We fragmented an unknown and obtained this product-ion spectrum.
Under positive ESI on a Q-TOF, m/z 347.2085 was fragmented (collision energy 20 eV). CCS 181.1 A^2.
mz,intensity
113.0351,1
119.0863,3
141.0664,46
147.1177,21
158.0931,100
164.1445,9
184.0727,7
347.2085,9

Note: [M+H]+ assumed; M = 347.2085 - 1.0073 = 346.2012 Da.
Note: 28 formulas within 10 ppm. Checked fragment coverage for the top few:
C15H27FN4O4 -1.2 ppm, 100%
C18H26N4O3 +2.1 ppm, 100%
C15H30N4O3S -7.6 ppm, 100%
Rather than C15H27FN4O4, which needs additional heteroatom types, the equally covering C18H26N4O3 is selected (+2.1 ppm, RDBE 8).
Subformula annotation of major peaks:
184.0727 C7H10N3O3+, loss of C11H17N
164.1445 C11H18N+, loss of C7H9N3O3
158.0931 C6H12N3O2+, loss of C12H15NO
147.1177 C11H15+, loss of C7H12N4O3
141.0664 C6H9N2O2+, loss of C12H18N2O
Structural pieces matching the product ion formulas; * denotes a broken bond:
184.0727 *C(=O)NCCCN1C(=O)CNC1=O
164.1445 *NC(C)Cc1ccc(C)cc1C
158.0931 *NCCCN1C(=O)CNC1=O
147.1177 *C(C)Cc1ccc(C)cc1C
Name: 1-[1-(2,4-dimethylphenyl)propan-2-yl]-3-[3-(2,5-dioxoimidazolidin-1-yl)propyl]urea; Formula: C18H26N4O3; SMILES: c1(C)ccc(CC(C)NC(=O)NCCCN2C(=O)CNC2=O)c(C)c1
